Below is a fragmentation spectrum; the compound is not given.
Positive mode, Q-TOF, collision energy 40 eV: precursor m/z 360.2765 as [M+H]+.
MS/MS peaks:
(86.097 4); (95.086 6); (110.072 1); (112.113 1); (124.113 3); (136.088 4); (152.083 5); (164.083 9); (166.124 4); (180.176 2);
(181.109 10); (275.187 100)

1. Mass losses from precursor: C5H11N (piperidine) to 275.187
2. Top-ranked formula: C20H33N5O
3. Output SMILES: Cc1nnc2n1CC(C(=O)NCC1(N3CCCCC3)CCCCC1)CC2
